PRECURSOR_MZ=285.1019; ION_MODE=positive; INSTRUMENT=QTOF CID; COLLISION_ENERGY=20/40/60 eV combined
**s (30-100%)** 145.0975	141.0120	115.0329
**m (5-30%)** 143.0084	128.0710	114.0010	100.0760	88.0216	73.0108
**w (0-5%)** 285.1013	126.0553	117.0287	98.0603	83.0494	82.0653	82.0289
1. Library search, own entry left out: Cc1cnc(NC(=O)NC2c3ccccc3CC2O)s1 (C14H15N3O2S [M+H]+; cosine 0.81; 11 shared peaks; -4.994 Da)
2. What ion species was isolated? [M+H]+
3. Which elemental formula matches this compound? C11H16N4O3S
4. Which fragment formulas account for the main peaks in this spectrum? 145.0975 C6H13N2O2+, 141.0120 C5H5N2OS+, 128.0710 C6H10NO2+, 115.0329 C4H7N2S+, 100.0760 C5H10NO+
5. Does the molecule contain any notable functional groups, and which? amide; urea; thiazole
6. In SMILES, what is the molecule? Cc1csc(NC(=O)NCC2CCC(C(N)=O)O2)n1
